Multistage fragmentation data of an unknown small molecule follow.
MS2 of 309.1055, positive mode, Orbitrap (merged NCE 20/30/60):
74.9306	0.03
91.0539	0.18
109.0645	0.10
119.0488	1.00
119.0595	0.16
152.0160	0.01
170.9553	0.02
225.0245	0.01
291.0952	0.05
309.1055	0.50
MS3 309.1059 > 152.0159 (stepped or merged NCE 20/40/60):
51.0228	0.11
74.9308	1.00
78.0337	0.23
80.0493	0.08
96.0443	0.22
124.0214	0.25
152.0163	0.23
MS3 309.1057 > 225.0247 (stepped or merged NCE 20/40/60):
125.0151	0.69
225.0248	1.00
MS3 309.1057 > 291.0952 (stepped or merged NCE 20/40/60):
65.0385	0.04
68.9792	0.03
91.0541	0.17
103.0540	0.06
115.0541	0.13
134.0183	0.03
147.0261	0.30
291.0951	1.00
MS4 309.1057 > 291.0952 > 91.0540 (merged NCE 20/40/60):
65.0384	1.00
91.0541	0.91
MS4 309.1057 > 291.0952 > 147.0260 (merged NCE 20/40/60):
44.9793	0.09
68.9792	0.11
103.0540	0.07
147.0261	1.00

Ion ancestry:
C18H17N2OS+ -(H2O)-> C18H15N2S+ -(C11H8N2S)-> C7H7+
Which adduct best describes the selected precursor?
[M+H]+
Q: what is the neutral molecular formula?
C18H16N2OS
Which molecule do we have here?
N-(5-benzyl-1,3-thiazol-2-yl)-4-methylbenzamide
Best-matching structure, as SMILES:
Cc1ccc(C(=O)Nc2ncc(Cc3ccccc3)s2)cc1
